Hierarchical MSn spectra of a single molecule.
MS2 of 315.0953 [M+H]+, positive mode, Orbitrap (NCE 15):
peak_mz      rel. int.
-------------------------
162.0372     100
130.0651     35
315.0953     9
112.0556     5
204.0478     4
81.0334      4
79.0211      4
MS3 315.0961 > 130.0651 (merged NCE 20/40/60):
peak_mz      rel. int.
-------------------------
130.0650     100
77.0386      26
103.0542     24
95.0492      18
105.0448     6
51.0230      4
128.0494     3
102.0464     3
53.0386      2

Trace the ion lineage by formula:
C17H16FN2OS+ -(C8H8FNOS)-> C9H8N+
1. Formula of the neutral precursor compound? C17H15FN2OS
2. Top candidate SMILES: Cc1[nH]c2ccccc2c1SCC(=O)Nc1ccc(F)cc1
